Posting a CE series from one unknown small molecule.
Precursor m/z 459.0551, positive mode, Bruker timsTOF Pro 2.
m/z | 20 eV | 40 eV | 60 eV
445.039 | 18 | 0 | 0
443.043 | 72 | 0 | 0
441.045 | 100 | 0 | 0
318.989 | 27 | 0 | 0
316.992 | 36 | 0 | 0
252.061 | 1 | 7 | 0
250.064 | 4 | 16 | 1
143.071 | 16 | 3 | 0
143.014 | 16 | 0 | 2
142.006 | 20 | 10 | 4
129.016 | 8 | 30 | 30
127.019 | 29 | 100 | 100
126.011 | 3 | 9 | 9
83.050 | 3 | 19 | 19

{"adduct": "[M+H]+", "formula": "C19H20Cl2N2O5S", "smiles": "CC(C)(CC(=O)O)CC(=O)Nc1ccc(Cl)c(S(=O)(=O)Nc2cccc(Cl)c2)c1", "name": "4-({4-chloro-3-[(3-chlorophenyl)sulfamoyl]phenyl}carbamoyl)-3,3-dimethylbutanoic acid"}
